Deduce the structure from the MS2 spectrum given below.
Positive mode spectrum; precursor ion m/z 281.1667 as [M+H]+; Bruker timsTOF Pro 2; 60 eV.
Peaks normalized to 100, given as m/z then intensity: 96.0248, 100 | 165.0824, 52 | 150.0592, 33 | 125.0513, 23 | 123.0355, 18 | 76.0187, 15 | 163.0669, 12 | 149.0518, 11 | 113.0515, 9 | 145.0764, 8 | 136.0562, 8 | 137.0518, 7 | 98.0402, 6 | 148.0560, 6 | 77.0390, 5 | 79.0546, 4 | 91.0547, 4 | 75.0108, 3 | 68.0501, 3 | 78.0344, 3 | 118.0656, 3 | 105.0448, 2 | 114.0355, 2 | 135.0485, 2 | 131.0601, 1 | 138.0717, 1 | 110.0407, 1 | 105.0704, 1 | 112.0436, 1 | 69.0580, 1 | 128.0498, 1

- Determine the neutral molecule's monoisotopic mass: 280.1587
- Precursor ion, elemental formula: C15H22FN2O2+
- MS2 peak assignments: 165.0824 C9H10FN2+, 150.0592 C8H7FN2+, 96.0248 C5H3FN+
- Formula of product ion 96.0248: C5H3FN+
- What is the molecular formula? C15H21FN2O2
- Number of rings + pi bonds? 6
- Tentative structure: CC1(O)CCOCC1C1CCCN1c1ncccc1F
